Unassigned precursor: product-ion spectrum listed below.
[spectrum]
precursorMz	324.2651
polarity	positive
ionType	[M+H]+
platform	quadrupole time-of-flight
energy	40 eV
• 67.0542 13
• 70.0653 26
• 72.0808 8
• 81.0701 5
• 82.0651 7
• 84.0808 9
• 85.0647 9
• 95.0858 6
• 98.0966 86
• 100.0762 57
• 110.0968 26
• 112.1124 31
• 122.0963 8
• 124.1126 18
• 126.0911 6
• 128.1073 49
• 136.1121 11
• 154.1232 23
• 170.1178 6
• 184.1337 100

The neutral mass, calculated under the [M+H]+ assumption, is 324.2651 - 1.0073 = 323.2578 Da.
My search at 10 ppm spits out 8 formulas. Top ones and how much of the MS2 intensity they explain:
C11H33N9S -0.4 ppm, 53%
C18H33N3O2 +1.7 ppm, 100%
C11H30FN9O +6.5 ppm, 55%
We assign C18H33N3O2, which fits the MS/MS peaks best (+1.7 ppm; RDBE = 4).
How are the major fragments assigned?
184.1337 C10H18NO2+, loss of C8H16N2
154.1232 C9H16NO+, loss of C9H18N2O
128.1073 C7H14NO+, loss of C11H20N2O
124.1126 C8H14N+, loss of C10H20N2O2
112.1124 C7H14N+, loss of C11H20N2O2
110.0968 C7H12N+, loss of C11H22N2O2
100.0762 C5H10NO+, loss of C13H24N2O; methylene-morpholinium
98.0966 C6H12N+, loss of C12H22N2O2
70.0653 C4H8N+, loss of C14H26N2O2; pyrrolinium (proline/pyrrolidine immonium)
Assign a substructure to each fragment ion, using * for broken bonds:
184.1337 *CC1(CO)COCC2(CCC2)N1C
128.1073 *COCC1(N(*)C)CCC1
124.1126 *C1CC(C)N(C2CC2)C1
112.1124 *CC(C)N(C*)C1CC1
Assigned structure CC1CC(NCC2(CO)COCC3(CCC3)N2C)CN1C1CC1; molecular formula C18H33N3O2.
